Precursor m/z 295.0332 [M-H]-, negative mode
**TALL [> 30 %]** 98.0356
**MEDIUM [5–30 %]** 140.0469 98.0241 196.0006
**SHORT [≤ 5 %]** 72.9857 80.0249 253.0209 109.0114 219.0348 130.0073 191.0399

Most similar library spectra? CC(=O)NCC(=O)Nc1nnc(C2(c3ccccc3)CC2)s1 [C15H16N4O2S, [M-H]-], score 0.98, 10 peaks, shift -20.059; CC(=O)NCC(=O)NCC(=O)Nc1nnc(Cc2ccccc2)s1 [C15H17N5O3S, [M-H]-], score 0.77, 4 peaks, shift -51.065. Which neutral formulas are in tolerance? C11H12N4O2S2 (+1.0 ppm), C8H13FN4O3S2 (-2.8 ppm), C8H10F2N4O4S (+4.7 ppm), C6H12F3N2O6P (+6.7 ppm); 70 CHNOPSFCl formulas within 10 ppm. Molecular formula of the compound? C11H12N4O2S2. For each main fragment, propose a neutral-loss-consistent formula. 196.0006 C7H6N3S2-, 98.0241 C4H4NO2-. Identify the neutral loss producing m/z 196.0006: C4H5NO2. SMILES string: N(CC(=O)Nc1nc(-c2sccc2C)ns1)C(C)=O. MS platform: Bruker timsTOF Pro 2. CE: 40 eV. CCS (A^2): 170.1.
